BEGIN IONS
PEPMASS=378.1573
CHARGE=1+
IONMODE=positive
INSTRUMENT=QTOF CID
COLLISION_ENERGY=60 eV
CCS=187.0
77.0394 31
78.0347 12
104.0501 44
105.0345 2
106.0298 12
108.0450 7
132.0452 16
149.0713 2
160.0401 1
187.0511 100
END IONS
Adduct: [M+H]+
Formula: C20H19N5O3
Smiles: O=C(c1cccnc1)N1CCN(C(=O)c2nn(-c3ccccc3)cc2O)CC1
